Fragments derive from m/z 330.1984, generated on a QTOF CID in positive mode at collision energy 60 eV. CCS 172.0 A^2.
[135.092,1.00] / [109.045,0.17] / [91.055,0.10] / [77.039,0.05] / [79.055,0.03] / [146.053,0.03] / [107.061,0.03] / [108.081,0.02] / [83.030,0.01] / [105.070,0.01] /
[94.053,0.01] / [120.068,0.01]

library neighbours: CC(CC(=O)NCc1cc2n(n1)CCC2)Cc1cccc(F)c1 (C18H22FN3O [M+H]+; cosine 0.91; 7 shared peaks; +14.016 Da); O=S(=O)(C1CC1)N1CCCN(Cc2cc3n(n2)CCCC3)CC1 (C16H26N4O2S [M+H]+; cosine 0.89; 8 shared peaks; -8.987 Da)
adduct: [M+H]+
formula: C19H24FN3O
fragments: 109.045 C7H6F+; 91.055 C7H7+
rdbe: 9
smiles: CC(CC(=O)NCc1cc2n(n1)CCCC2)Cc1cccc(F)c1
